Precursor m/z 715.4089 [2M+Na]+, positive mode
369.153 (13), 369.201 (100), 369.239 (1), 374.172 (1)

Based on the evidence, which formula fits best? C17H26N6O2. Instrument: Bruker timsTOF Pro 2. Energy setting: 40 eV. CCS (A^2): 261.5.
